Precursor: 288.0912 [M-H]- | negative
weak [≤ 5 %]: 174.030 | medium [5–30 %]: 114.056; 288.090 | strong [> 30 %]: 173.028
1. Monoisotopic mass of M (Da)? 289.0984
2. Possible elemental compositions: C12H19NO5S (+0.3 ppm), C12H17ClFN3O2 (-3.0 ppm), C13H20FNOS2 (+5.0 ppm), C8H12F5N5O (+7.9 ppm); 36 CHNOPSFCl formulas within 10 ppm
3. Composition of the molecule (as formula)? C12H19NO5S
4. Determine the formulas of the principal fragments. 173.028 C7H9O3S-; 114.056 C5H8NO2-
5. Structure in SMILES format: O=C(O)C1CCN(C(=O)CS(=O)(=O)C2CCCC2)C1
6. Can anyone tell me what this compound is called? 1-[2-(cyclopentanesulfonyl)acetyl]pyrrolidine-3-carboxylic acid
7. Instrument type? Bruker timsTOF Pro 2
8. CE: 20 eV
9. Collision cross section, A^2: 175.6
